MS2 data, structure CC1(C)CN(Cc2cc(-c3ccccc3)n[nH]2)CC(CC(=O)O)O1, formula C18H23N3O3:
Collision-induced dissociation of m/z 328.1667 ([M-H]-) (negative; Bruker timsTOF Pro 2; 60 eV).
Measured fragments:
mz,intensity
112.077,31
129.070,25
143.062,49
156.069,999
168.056,654
169.077,46
183.093,55
184.087,91
Collision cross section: 184.8
